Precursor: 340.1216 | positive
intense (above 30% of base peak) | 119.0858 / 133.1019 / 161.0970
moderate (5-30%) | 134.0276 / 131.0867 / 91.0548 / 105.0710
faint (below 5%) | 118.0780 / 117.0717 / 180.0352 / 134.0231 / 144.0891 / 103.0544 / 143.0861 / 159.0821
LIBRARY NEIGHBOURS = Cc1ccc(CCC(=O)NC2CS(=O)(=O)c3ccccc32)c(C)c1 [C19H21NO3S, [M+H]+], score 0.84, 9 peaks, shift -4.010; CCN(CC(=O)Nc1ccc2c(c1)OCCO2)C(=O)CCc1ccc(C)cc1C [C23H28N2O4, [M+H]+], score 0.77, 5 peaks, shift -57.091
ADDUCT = [M+H]+
FORMULA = C16H21NO5S
FRAGMENTS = 161.0970 C11H13O+; 133.1019 C10H13+; 119.0858 C9H11+
SMILES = Cc1cc(C)cc(CCC(=O)N2CCS(=O)(=O)CC2C(=O)O)c1
INSTRUMENT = Bruker timsTOF Pro 2
COLLISION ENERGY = 40 eV
CCS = 179.5
